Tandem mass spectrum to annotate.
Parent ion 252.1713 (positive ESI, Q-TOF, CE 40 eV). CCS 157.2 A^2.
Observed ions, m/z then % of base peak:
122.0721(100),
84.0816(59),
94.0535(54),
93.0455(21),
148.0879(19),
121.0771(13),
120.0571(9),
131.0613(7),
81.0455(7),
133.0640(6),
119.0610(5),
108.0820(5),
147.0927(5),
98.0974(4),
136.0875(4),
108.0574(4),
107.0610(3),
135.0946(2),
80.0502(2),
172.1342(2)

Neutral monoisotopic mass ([M+H]+): 252.1713 - 1.0073 = 251.1640 Da
5 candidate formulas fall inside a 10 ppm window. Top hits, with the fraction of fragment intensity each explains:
C10H22FN3O3 -2.0 ppm, 24%
C13H21N3O2 +2.6 ppm, 97%
C8H22ClN7 +6.0 ppm, 21%
The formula C13H21N3O2 best accounts for the observed fragments, at +2.6 ppm and RDBE 5.
Annotated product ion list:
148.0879 C8H10N3+, loss of C5H12O2
122.0721 C6H8N3+, loss of C7H14O2
94.0535 C5H6N2+, loss of C8H16NO2
93.0455 C5H5N2+, loss of C8H17NO2
84.0816 C5H10N+, loss of C8H12N2O2
Putative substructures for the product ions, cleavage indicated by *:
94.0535 *Cc1ncccn1
93.0455 *Cc1ncccn1
Hence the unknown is COCC1CN(Cc2ncccn2)CC(C)(C)O1, corresponding to C13H21N3O2.
